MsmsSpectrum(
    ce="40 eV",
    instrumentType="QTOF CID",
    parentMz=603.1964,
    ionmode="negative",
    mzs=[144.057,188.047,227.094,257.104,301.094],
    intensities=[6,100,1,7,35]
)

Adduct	[2M-H]-
Formula	C14H14N4O4
Name	4-[4-(1H-1,2,4-triazol-1-yl)benzoyl]morpholine-3-carboxylic acid
Smiles	O=C(O)C1COCCN1C(=O)c1ccc(-n2cncn2)cc1
